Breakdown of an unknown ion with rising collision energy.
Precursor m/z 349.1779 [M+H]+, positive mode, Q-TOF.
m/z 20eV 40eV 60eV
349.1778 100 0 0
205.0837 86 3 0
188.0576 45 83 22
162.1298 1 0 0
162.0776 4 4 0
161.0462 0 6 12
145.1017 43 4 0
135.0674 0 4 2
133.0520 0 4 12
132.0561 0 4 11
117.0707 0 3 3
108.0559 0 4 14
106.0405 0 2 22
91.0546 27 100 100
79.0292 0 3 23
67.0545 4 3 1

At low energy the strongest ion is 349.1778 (C19H21N6O+), but at high energy 91.0546 (C7H7+) outgrows it.
1. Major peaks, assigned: 205.0837 C8H9N6O+, 188.0576 C8H6N5O+, 145.1017 C11H13+, 91.0546 C7H7+, 79.0292 C4H3N2+
2. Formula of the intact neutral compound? C19H20N6O
3. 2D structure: O=C(Nc1cnn(-c2ncccn2)c1)NC(c1ccccc1)C1CCC1
